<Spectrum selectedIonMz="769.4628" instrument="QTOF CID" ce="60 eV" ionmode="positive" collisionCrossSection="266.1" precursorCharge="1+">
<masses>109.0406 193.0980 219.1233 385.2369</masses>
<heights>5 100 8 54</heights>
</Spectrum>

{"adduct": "[2M+H]+", "formula": "C20H28N6O2", "smiles": "C1CC(n2ncc(C(=O)N3CCCN(c4ccc(C)nn4)CC3)c2C)CCO1"}
